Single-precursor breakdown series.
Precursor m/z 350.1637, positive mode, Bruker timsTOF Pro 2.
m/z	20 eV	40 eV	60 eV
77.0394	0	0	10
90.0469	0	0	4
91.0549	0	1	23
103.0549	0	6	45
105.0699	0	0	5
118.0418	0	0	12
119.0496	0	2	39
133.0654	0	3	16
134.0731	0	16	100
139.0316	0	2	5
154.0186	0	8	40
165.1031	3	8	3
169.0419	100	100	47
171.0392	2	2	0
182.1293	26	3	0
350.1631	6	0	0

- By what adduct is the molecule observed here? [M+H]+
- Assigned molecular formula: C18H24ClN3O2
- Record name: (1S,3R)-N-[1-(3-chloro-4-methoxyphenyl)ethyl]-3-[(5-methyl-1,3,4-oxadiazol-2-yl)methyl]cyclopentan-1-amine
- Canonical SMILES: COc1ccc(C(C)NC2CCC(Cc3nnc(C)o3)C2)cc1Cl
